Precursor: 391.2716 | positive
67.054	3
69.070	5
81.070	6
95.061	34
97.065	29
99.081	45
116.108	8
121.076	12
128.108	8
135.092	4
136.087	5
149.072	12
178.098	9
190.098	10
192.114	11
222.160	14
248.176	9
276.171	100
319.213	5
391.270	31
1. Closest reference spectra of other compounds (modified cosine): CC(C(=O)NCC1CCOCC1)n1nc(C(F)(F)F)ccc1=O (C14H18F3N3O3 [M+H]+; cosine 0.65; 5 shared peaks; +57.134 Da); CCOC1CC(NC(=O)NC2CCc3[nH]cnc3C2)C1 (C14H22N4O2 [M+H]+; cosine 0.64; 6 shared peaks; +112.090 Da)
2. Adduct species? [M+H]+
3. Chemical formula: C21H34N4O3
4. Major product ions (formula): 276.171 C15H22N3O2+, 222.160 C12H20N3O+, 99.081 C6H11O+, 97.065 C6H9O+, 95.061 C5H7N2+
5. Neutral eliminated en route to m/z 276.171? C6H13NO
6. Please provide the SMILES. Cn1cc(C2CN(CC3CCOCC3)CC2C(=O)N2CCOCC2(C)C)cn1
7. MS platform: Bruker timsTOF Pro 2
8. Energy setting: 40 eV
9. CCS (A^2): 203.1
